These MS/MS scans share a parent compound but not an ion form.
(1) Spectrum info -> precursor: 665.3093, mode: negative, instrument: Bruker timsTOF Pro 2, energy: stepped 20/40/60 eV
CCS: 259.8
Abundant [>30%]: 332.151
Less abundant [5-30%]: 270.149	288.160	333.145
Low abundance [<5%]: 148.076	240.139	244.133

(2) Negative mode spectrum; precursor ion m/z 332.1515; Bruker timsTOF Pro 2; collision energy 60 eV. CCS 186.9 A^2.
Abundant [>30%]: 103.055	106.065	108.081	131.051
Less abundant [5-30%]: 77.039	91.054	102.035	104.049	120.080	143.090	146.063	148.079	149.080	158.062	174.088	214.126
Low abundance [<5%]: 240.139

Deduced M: 333.1583 from 665.3093 as [2M-H]-, 333.1588 from 332.1515 as [M-H]-.
FORMULA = C18H23NO5
FRAGMENTS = from the [M-H]- precursor, 131.051 C9H7O-, 108.081 C7H10N-, 106.065 C7H8N-, 103.055 C8H7-, 91.054 C7H7-
SMILES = O=C(CCc1ccccc1C(=O)O)NC1CC(O)C12CCOCC2
